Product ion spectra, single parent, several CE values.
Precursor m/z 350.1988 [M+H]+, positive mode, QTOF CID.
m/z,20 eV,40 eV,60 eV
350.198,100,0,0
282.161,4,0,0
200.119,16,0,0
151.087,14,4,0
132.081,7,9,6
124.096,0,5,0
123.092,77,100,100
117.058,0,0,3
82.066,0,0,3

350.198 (C20H24N5O+) dominates at low energy and 123.092 (C7H11N2+) at high energy.
1. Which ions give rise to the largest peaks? 200.119 C12H14N3+; 151.087 C8H11N2O+; 123.092 C7H11N2+
2. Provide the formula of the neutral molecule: C20H23N5O
3. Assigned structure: Cc1nn(C)c(C)c1CC(=O)N1CC(n2cccn2)Cc2ccccc21
